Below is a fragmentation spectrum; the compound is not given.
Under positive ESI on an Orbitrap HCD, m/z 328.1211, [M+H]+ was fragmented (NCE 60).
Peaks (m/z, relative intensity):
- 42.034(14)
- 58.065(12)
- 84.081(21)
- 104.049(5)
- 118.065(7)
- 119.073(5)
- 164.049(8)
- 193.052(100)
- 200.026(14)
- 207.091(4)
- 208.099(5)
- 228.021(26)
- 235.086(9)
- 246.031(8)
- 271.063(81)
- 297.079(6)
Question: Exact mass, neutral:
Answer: 327.1138
Question: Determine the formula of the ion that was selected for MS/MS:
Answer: C18H19ClN3O+
Question: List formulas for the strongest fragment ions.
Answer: 271.063 C15H12ClN2O+; 228.021 C13H7ClNO+; 193.052 C10H10ClN2+; 84.081 C5H10N+; 42.034 C2H4N+
Question: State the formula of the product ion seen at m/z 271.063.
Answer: C15H12ClN2O+
Question: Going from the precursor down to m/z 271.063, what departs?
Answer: C3H7N
Question: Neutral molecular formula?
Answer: C18H18ClN3O
Question: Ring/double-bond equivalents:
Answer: 11
Question: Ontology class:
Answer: Benzoxazepines / Dibenzoxazepines
Question: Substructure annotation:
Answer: tertiary amine; benzene ring; piperazine; aryl chloride
Question: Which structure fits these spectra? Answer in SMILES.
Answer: CN1CCN(C2=Nc3ccccc3Oc3ccc(Cl)cc32)CC1
Question: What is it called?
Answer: loxapine
